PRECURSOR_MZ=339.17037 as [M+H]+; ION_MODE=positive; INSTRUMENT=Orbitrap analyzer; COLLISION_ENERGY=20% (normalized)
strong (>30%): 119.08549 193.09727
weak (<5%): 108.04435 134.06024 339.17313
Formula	C20H22N2O3
Fragments	193.09727 C10H13N2O2+, 119.08549 C9H11+
Groups	amide; benzene ring
Smiles	N(C)C(=O)C1CN(C(=O)Cc2cc(C)ccc2C)c2ccccc2O1
